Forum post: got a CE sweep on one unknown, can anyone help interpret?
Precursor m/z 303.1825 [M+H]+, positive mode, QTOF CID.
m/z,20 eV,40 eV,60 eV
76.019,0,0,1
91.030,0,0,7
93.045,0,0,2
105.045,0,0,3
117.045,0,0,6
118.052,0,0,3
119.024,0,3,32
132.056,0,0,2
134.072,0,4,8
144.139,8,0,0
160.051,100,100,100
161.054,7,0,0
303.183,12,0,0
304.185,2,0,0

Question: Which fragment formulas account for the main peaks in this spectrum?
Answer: 160.051 C8H6N3O+
Question: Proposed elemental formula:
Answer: C16H22N4O2
Question: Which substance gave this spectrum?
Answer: rac-1-{2-[(1R,2R)-2-hydroxycyclohexyl]ethyl}-3-{imidazo[1,2-a]pyridin-6-yl}urea
Question: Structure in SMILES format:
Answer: C1(O)CCCCC1CCNC(=O)Nc1ccc2nccn2c1
